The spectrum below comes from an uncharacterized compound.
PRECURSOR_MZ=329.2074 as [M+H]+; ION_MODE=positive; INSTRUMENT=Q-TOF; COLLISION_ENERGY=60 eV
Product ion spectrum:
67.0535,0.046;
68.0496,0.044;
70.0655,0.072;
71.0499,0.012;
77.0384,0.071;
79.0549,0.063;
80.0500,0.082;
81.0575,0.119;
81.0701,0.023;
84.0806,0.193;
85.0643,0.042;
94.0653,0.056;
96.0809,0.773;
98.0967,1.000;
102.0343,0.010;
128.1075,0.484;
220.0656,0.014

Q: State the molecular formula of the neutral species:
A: C16H28N2O5
Q: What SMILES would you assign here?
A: COC1CCCCN(CC(=O)N2CCC(OCCO)CC2)C1=O
